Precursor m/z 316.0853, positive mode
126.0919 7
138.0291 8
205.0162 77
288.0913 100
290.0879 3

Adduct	[M+H-NH3]+
Formula	C16H17ClN4O2
Fragments	288.0913 C15H15ClN3O+, 205.0162 C10H6ClN2O+
Smiles	NC(=O)C1(NC(=O)c2ccn(-c3ccc(Cl)cc3)n2)CCCC1
Name	N-(1-carbamoylcyclopentyl)-1-(4-chlorophenyl)-1H-pyrazole-3-carboxamide
Instrument	Bruker timsTOF Pro 2
Collision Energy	20 eV
Ccs	181.0
